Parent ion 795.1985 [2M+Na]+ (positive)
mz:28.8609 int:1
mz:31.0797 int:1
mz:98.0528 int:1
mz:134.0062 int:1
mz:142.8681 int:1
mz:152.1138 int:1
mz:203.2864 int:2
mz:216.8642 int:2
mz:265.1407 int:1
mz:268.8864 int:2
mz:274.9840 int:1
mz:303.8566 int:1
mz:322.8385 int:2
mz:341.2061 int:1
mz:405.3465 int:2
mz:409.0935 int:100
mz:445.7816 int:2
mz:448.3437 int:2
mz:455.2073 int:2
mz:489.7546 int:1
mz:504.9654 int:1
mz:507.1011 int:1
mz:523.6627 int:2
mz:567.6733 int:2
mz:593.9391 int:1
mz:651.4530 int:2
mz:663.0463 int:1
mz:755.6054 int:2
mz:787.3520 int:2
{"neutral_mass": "386.1049", "formula": "C18H18N4O4S", "rdbe": "12", "instrument": "Bruker timsTOF Pro 2", "collision_energy": "20 eV", "ccs": "276.3"}
